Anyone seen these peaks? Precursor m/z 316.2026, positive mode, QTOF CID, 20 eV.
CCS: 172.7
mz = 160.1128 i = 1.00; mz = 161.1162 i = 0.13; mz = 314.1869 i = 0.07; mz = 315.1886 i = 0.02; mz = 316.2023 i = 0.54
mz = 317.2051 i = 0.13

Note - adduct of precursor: [M+H]+. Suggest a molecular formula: C18H25N3O2. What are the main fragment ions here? 160.1128 C11H14N+. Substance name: 1-[2-(1,2,3,4-tetrahydroisoquinolin-2-yl)propanoyl]piperidine-4-carboxamide. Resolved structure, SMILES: CC(C(=O)N1CCC(C(N)=O)CC1)N1CCc2ccccc2C1.
